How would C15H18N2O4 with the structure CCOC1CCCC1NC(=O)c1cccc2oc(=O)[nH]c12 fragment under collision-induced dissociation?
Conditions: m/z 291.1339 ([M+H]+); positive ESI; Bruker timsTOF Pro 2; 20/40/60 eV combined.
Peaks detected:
strong (>30%): 162.019 245.092
medium (5-30%): 84.082 106.030 134.025 179.046
weak (<5%): 78.035
Ion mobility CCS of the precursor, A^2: 230.6
